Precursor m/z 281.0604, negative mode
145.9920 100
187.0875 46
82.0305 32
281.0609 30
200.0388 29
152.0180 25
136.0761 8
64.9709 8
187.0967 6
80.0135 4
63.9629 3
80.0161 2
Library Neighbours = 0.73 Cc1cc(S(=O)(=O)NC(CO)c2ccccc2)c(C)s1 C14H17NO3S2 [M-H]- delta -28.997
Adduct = [M-H]-
Neutral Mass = 282.0674
Candidate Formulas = C12H14N2O4S (+0.9 ppm), C7H9F3N6O3 (-4.1 ppm), C18H9F3 (+7.2 ppm); 45 CHNOPSFCl formulas within 10 ppm
Formula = C12H14N2O4S
Name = N-(2-hydroxy-1-phenylethyl)-1-(1,2-oxazol-3-yl)methanesulfonamide
Smiles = O=S(=O)(Cc1ccon1)NC(CO)c1ccccc1
Instrument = Bruker timsTOF Pro 2
Collision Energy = 20 eV
Ccs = 159.4
